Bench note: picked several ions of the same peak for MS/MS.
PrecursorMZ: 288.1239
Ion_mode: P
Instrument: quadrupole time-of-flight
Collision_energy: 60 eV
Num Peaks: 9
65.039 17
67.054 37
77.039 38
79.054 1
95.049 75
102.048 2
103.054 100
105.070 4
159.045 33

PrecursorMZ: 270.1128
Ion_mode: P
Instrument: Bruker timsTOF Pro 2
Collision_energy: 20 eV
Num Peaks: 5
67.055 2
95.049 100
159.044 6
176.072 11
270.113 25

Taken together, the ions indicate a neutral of 287.1166 from 288.1239 as [M+H]+; 287.1161 from 270.1128 as [M+H-H2O]+.
Formula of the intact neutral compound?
C16H17NO4
Main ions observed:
from the [M+H-H2O]+ precursor, 176.072 C10H10NO2+, 159.044 C10H7O2+, 95.049 C6H7O+
SMILES:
Cc1ccc2oc(C(=O)NC3CCCC3C(=O)O)cc2c1
